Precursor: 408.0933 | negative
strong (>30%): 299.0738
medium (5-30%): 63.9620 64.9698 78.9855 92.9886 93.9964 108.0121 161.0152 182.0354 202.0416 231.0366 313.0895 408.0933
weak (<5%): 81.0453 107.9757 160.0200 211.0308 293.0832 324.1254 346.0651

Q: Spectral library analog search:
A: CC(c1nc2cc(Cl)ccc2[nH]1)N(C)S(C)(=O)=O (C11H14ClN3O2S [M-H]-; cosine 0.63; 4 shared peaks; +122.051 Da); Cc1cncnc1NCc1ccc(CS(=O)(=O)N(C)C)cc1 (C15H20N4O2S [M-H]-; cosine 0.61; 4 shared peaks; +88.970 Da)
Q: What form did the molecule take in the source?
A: [M-H]-
Q: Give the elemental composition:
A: C17H17F2N5O3S
Q: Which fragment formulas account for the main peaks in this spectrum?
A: 313.0895 C16H11F2N4O-; 108.0121 C2H6NO2S-; 93.9964 CH4NO2S-
Q: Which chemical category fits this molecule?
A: Benzenoids > Benzene and substituted derivatives > Anilides
Q: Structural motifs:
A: amide; sulfonamide; guanidine; benzene ring; pyridine; aryl fluoride
Q: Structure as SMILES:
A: n1cc(F)ccc1C(=O)Nc1ccc(F)c(C2(C)CS(=O)(=O)N(C)C(N)=N2)c1
Q: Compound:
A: Verubecestat
Q: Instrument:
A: Orbitrap ID-X
Q: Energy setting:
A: NCE 20/30/60 merged
